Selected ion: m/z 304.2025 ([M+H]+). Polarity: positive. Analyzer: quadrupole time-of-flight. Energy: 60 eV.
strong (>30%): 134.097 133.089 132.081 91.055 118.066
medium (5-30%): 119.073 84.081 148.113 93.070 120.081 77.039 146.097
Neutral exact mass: 303.1947. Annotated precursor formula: C17H26N3O2+. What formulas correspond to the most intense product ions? 134.097 C9H12N+, 133.089 C9H11N+, 132.081 C9H10N+. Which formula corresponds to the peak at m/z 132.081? C9H10N+. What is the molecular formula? C17H25N3O2. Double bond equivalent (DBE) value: 7. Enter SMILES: CN(C)c1cccc(CCC(=O)NC2CCCCNC2=O)c1.
